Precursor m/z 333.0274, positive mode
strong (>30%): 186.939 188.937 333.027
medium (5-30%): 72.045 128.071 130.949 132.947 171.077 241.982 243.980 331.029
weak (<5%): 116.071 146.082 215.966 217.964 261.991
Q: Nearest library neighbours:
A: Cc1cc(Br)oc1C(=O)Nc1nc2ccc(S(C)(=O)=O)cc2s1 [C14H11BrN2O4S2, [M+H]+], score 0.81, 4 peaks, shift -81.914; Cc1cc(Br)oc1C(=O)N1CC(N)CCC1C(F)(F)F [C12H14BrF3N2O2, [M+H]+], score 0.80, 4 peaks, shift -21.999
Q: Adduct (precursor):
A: [M+H]+
Q: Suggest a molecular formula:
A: C12H17BrN2O2S
Q: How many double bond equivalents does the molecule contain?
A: 5
Q: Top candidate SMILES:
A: CC(CN1CCOCC1)NC(=O)c1csc(Br)c1
Q: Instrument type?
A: Bruker timsTOF Pro 2
Q: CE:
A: 20/40/60 eV combined
Q: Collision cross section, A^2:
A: 163.4
